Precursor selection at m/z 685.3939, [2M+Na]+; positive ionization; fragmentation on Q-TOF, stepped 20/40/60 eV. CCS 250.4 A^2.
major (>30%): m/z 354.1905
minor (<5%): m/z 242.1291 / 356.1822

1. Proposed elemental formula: C17H25N5O2
2. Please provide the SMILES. CCCc1noc(CCC(=O)N2CCCC(n3cc(C)cn3)C2)n1
